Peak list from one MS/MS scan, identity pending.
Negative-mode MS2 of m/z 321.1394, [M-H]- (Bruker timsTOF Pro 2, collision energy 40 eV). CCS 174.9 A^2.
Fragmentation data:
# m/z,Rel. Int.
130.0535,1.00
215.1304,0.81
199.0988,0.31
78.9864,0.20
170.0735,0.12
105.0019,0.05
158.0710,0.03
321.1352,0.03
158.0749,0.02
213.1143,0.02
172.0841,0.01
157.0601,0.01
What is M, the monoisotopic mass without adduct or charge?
322.1463
Which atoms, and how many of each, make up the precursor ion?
C15H21N4O2S-
Annotate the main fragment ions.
215.1304 C12H15N4-; 199.0988 C11H11N4-; 170.0735 C10H8N3-; 130.0535 C8H6N2-; 78.9864 CH3O2S-
State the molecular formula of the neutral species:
C15H22N4O2S
SMILES:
CS(=O)(=O)CCN1CCN(Cc2ccc3cn[nH]c3c2)CC1
